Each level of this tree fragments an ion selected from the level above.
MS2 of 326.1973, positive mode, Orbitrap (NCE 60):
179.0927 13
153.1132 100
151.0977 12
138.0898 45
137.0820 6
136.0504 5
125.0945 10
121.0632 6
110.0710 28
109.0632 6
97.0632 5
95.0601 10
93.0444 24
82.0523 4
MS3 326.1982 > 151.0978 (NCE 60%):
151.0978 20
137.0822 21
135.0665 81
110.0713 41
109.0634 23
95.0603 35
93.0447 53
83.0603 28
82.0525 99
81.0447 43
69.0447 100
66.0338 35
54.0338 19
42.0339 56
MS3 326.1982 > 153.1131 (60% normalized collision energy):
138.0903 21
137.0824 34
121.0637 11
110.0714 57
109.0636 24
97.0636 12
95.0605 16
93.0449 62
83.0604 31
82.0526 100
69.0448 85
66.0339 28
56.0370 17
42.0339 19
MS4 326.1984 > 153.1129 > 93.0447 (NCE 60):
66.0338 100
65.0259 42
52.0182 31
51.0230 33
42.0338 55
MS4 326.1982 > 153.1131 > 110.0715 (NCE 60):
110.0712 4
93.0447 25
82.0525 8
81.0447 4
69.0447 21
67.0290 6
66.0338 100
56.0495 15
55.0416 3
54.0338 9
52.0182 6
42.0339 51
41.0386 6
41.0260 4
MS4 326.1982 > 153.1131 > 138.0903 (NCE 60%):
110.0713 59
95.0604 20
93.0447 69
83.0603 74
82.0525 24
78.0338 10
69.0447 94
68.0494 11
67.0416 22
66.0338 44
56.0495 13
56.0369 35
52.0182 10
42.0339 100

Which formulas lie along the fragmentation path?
C18H24N5O+ -(C11H13NO)-> C7H11N4+
C18H24N5O+ -(C11H11NO)-> C7H13N4+ -(C2H8N2)-> C5H5N2+
C18H24N5O+ -(C11H11NO)-> C7H13N4+ -(C2H5N)-> C5H8N3+
C18H24N5O+ -(C11H11NO)-> C7H13N4+ -(CH3)-> C6H10N4+
{"adduct": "[M+H]+", "formula": "C18H23N5O", "smiles": "Cc1cc(NC(=O)NC2Cc3ccccc3C2C)c(N(C)C)nn1"}
